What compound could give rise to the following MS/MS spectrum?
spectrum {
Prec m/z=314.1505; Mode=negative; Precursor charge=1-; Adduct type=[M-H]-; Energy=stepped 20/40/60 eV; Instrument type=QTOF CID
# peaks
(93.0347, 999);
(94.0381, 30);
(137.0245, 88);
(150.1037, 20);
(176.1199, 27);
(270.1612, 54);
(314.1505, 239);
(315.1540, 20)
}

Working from [M-H]-: M = 314.1505 + 1.0073 = 315.1578 Da.
10 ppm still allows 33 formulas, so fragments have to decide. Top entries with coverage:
C17H21N3O3 -1.6 ppm, 98%
C11H22N7O2P +1.6 ppm, 96%
C10H18FN9O2 +3.3 ppm, 96%
C14H22FN3O4 -5.3 ppm, 98%
C15H26NO4P -6.9 ppm, 96%
Result: C17H21N3O3 (-1.6 ppm, RDBE 9). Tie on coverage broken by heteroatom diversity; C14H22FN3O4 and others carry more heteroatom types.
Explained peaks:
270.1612 C16H20N3O-, loss of carbon dioxide (CO2)
137.0245 C7H5O3-, loss of C10H15N3
93.0347 C6H5O-, loss of C11H15N3O2
Q: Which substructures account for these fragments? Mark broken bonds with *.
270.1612 *c1ccccc1OCCN1CCCC(c2ccn[nH]2)C1
137.0245 *Oc1ccccc1C(=O)O
93.0347 *Oc1ccccc1*
The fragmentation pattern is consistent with O=C(O)c1ccccc1OCCN1CCCC(c2ccn[nH]2)C1, formula C17H21N3O3.
